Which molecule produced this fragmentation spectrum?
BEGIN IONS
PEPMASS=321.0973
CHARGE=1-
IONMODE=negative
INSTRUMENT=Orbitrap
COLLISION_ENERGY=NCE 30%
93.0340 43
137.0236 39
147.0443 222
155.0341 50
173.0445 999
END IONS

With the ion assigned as [M-H]-, the free molecule has mass 321.0973 + 1.0073 = 322.1046.
Entry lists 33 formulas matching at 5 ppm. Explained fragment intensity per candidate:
C10H19N4O6P +1.1 ppm, 100%
C14H20F2O4S -1.4 ppm, 100%
C16H18O7 -2.1 ppm, 100%
C9H15FN6O6 +2.7 ppm, 100%
C9H18N6O5S -4.2 ppm, 100%
Fragment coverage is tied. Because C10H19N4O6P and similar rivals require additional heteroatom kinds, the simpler C16H18O7 is chosen (-2.1 ppm; RDBE 8).
Major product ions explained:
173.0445 C7H9O5-, loss of C9H8O2
155.0341 C7H7O4-, loss of C9H10O3
147.0443 C9H7O2-, loss of C7H10O5
137.0236 C7H5O3-, loss of C9H12O4
93.0340 C6H5O-, loss of C10H12O6
Substructures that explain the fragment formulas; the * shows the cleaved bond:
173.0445 *C1C(O)CC(O)(C(=O)O)CC1O
147.0443 *OC(=O)C=Cc1ccccc1
What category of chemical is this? Organic oxygen compounds / Organooxygen compounds
We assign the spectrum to 4-O-Cinnamoylquinic acid, formula C16H18O7, SMILES O=C(C=Cc1ccccc1)OC1C(O)CC(O)(C(=O)O)CC1O.
